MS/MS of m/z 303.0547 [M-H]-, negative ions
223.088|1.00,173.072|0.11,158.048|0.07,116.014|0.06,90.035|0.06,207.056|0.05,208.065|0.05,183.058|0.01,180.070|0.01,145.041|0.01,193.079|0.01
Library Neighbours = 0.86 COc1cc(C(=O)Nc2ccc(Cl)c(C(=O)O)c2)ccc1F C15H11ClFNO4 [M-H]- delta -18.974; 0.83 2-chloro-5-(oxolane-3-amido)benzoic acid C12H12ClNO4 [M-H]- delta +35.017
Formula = C15H13ClN2O3
Fragments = 223.088 C14H11N2O-; 208.065 C13H8N2O-; 207.056 C13H7N2O-; 116.014 C7H2NO-; 90.035 C6H4N-
Rdbe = 10
Smiles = CNc1ccccc1C(=O)Nc1ccc(Cl)c(C(=O)O)c1
Name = 2-chloro-5-[2-(methylamino)benzamido]benzoic acid
Instrument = Bruker timsTOF Pro 2
Collision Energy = 40 eV
Ccs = 169.0
